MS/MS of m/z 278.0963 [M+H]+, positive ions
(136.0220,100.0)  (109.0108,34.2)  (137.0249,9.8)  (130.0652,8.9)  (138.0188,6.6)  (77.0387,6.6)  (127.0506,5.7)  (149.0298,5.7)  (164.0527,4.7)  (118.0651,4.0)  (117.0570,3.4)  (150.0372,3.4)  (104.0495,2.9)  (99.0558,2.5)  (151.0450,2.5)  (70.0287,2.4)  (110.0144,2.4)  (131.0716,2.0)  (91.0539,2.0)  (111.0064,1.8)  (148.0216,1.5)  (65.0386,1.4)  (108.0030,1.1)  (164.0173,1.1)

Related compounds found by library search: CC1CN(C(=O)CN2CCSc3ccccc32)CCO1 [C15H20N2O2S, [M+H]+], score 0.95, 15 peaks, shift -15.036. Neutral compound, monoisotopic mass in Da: 277.0885. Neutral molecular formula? C13H15N3O2S. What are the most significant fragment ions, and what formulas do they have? 136.0220 C7H6NS+; 130.0652 C9H8N+; 127.0506 C5H7N2O2+; 109.0108 C6H5S+; 77.0387 C6H5+. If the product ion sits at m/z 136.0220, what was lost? C6H10N2O2. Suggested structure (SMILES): N1(C(=O)CN2CCSc3ccccc32)CCNC1=O. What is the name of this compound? 1-[2-(3,4-dihydro-2H-1,4-benzothiazin-4-yl)acetyl]imidazolidin-2-one. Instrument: Bruker timsTOF Pro 2. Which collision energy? 60 eV. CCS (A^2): 158.7.
